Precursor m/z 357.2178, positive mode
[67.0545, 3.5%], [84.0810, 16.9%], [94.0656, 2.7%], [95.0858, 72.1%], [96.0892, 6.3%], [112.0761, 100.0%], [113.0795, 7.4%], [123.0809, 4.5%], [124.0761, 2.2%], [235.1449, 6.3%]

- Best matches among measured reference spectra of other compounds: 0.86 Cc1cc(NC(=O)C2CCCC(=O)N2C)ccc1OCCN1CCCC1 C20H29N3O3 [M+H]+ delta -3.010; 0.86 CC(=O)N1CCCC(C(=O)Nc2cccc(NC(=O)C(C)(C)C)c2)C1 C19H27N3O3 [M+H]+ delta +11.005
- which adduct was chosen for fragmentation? [M+H]+
- what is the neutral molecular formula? C21H28N2O3
- Annotate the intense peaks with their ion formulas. 235.1449 C13H19N2O2+, 123.0809 C8H11O+, 112.0761 C6H10NO+, 95.0858 C7H11+, 84.0810 C5H10N+
- Which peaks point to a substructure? 84.0810 = tetrahydropyridinium (piperidine type)
- Groups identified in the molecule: amide, methoxy, benzene ring, piperidine
- Structure, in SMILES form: COc1ccccc1NC(=O)C1CCN(C(=O)C2CC3CCC2C3)CC1
- Which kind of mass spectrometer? Bruker timsTOF Pro 2
- CE: 40 eV
- Collision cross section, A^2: 191.8
